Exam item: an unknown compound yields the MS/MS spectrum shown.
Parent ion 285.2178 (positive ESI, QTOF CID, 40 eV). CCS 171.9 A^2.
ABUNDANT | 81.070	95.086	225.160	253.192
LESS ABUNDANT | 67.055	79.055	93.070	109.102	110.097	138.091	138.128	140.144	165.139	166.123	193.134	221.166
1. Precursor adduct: [M+H]+
2. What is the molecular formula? C15H28N2O3
3. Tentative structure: COCC(COC)NC(=O)N1CCC(C2CCC2)CC1
4. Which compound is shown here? 4-cyclobutyl-N-(1,3-dimethoxypropan-2-yl)piperidine-1-carboxamide
